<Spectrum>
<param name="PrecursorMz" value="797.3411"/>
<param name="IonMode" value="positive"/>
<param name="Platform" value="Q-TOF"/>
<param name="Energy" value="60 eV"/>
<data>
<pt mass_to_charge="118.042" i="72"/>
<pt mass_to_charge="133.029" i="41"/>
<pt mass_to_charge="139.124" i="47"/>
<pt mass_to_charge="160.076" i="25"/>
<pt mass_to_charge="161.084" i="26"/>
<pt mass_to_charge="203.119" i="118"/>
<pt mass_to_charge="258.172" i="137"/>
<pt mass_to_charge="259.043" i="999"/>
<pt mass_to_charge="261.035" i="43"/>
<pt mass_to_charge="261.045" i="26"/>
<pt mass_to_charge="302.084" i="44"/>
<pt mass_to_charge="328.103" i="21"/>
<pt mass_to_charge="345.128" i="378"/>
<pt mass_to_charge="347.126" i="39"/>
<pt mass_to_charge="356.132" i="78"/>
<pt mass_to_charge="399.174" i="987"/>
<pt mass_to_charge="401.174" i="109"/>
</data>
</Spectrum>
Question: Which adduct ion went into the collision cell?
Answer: [2M+H]+
Question: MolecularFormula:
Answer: C22H26N2O3S
Question: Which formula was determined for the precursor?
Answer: C44H53N4O6S2+
Question: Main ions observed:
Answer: 356.132 C20H22NO3S+; 259.043 C14H11O3S+; 203.119 C12H15N2O+; 139.124 C8H15N2+
Question: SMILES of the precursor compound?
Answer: O=C(c1ccc(CS(=O)(=O)c2ccccc2)cc1)N1CCN(CC2CC2)CC1
